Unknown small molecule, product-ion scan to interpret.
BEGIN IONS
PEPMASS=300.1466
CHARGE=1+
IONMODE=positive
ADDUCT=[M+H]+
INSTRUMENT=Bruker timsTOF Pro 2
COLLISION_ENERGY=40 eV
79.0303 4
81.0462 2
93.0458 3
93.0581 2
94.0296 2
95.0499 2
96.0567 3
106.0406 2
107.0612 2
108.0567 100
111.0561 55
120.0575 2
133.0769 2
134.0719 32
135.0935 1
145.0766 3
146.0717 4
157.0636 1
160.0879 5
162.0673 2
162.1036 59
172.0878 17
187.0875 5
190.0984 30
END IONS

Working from [M+H]+: M = 300.1466 - 1.0073 = 299.1393 Da.
Searched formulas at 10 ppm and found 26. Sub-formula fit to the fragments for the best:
C12H18FN5O3 -0.1 ppm, 100%
C13H22N3O3P -1.9 ppm, 100%
C15H17N5O2 +3.7 ppm, 100%
C12H21N5O2S -7.6 ppm, 93%
Result: C15H17N5O2 (+3.7 ppm, RDBE 10). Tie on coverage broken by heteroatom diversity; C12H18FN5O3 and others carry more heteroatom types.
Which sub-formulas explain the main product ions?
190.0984 C10H12N3O+, loss of C5H6N2O
162.1036 C9H12N3+, loss of C6H6N2O2
134.0719 C7H8N3+, loss of C8H10N2O2
111.0561 C5H7N2O+, loss of C10H11N3O
108.0567 C5H6N3+, loss of C10H12N2O2
For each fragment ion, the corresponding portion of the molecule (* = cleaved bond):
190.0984 *C(=O)C1CCN(c2cnccn2)CC1
162.1036 *C1CCN(c2cnccn2)CC1
111.0561 *Nc1ncccc1O
Answer: C15H17N5O2, O=C(Nc1ncccc1O)C1CCN(c2cnccn2)CC1
